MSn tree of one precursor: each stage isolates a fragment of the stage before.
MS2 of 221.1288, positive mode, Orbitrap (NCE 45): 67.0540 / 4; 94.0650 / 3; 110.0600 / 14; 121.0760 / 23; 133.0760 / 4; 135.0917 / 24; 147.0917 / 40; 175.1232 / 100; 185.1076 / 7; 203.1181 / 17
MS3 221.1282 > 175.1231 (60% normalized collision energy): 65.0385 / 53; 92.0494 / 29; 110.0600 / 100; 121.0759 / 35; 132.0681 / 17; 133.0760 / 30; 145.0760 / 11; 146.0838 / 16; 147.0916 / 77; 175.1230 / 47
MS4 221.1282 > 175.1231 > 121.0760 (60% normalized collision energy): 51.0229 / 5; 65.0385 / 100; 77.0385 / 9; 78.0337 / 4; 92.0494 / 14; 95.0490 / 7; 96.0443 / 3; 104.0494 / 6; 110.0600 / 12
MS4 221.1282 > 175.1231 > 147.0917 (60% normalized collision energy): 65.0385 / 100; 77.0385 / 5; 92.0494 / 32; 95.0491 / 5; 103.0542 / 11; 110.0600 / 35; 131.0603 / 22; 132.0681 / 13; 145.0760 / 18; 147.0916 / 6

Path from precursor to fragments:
C12H17N2O2+ -(CH2O2)-> C11H15N2+ -(C4H6)-> C7H9N2+
C12H17N2O2+ -(CH2O2)-> C11H15N2+ -(C2H4)-> C9H11N2+
1. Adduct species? [M+H]+
2. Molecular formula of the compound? C12H16N2O2
3. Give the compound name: 1-(5-METHYLPYRIDIN-2-YL)PIPERIDINE-3-CARBOXYLIC ACID
4. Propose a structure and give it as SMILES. Cc1ccc(N2CCCC(C(=O)O)C2)nc1
